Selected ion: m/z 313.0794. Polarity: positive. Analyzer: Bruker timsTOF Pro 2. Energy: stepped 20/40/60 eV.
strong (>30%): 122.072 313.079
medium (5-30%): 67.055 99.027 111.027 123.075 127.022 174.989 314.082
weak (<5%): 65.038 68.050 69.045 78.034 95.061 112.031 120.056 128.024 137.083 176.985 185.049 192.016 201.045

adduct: [M+H]+
formula: C12H16N4O2S2
smiles: C1(NS(=O)(=O)c2cc(C)c(C)s2)CCCn2ncnc21
